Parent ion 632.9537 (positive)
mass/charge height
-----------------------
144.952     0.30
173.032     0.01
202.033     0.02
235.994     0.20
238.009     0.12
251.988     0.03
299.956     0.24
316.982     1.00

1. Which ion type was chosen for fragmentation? [2M+H]+
2. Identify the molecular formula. C11H9ClN2O3S2
3. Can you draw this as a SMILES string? NS(=O)(=O)c1ccc(NC(=O)c2sccc2Cl)cc1
4. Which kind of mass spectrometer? Bruker timsTOF Pro 2
5. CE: stepped 20/40/60 eV
6. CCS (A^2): 223.0
